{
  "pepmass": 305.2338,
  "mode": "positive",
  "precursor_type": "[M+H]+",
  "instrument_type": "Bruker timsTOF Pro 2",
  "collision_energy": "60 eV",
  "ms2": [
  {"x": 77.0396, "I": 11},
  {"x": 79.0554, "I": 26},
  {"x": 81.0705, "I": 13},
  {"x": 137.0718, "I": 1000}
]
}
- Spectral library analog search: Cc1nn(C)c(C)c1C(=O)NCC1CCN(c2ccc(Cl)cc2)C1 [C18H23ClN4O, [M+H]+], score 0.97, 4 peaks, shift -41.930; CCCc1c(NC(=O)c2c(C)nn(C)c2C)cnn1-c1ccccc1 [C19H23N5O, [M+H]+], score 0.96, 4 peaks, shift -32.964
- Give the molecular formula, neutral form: C17H28N4O
- Assign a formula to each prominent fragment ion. 137.0718 C7H9N2O+
- Substructures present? amide, tertiary amine, pyrrolidine, pyrazole
- Structure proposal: C1CCN(CC)C1C1CCCN1C(=O)c1c(C)nn(C)c1C
